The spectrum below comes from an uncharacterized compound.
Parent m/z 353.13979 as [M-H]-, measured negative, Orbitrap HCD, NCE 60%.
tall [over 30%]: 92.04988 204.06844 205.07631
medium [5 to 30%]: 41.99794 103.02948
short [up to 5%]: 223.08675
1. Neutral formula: C22H18N4O
2. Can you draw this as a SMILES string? O=C(NCCc1ccncc1)c1cc(-c2ccccn2)nc2ccccc12
3. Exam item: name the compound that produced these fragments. 2-(pyridin-2-yl)-N-[2-(pyridin-4-yl)ethyl]quinoline-4-carboxamide
